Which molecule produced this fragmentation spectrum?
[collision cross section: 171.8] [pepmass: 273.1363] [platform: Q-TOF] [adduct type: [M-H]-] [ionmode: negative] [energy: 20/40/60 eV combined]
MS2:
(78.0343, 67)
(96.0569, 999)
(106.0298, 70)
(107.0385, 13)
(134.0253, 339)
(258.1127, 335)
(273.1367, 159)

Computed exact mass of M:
274.1430
Best-matching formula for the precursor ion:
C14H17N4O2-
Annotate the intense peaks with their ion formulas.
258.1127 C13H14N4O2-; 134.0253 C7H4NO2-; 106.0298 C6H4NO-; 96.0569 C4H6N3-; 78.0343 C5H4N-
Give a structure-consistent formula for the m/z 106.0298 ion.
C6H4NO-
Neutral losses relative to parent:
CH3 (a methyl radical) to 258.1127
Molecular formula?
C14H18N4O2
Q: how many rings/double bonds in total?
8
What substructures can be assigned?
amide; methoxy; benzene ring
So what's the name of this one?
3-(3,5-dimethyl-1H-1,2,4-triazol-1-yl)-N-(4-methoxyphenyl)propanamide
What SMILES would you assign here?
COc1ccc(NC(=O)CCn2nc(C)nc2C)cc1
